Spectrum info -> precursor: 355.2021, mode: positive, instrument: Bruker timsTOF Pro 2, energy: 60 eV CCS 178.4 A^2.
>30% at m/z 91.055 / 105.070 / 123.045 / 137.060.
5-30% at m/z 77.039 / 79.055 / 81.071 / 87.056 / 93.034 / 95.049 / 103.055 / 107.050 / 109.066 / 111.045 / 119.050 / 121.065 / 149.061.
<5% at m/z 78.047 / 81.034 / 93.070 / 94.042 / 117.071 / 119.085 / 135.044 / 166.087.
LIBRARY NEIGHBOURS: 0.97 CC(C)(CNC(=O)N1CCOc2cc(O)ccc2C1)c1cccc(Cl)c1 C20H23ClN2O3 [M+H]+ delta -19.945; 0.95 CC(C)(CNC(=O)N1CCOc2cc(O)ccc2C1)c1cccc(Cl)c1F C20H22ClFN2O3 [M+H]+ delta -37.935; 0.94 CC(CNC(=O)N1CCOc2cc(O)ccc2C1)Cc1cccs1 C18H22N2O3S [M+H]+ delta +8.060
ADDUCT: [M+H]+
FORMULA: C21H26N2O3
FRAGMENTS: 137.060 C8H9O2+, 123.045 C7H7O2+, 121.065 C8H9O+, 105.070 C8H9+, 91.055 C7H7+
GROUPS: phenol, urea, benzene ring
SMILES: Cc1ccccc1C(C)(C)CNC(=O)N1CCOc2cc(O)ccc2C1
